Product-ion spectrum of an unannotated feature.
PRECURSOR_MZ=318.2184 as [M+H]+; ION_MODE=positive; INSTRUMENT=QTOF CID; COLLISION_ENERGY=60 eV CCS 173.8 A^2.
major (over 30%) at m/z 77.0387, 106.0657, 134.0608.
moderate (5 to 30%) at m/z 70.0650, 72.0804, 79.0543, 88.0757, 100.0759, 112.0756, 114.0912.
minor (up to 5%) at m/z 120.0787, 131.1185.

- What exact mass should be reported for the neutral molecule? 317.2103
- Deduce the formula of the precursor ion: C18H28N3O2+
- What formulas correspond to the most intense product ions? 134.0608 C8H8NO+; 114.0912 C6H12NO+; 106.0657 C7H8N+; 79.0543 C6H7+; 77.0387 C6H5+
- Identify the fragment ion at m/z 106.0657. C7H8N+
- For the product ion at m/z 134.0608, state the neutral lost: C10H20N2O
- Anything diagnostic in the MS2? 100.0759 = methylene-morpholinium
- What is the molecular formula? C18H27N3O2
- RDBE: 7
- Does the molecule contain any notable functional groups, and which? amide; tertiary amine; pyridine; morpholine
- Suggested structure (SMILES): Cc1ccc(CC(=O)N(CC2CC2)CC2CN(C)CCO2)cn1
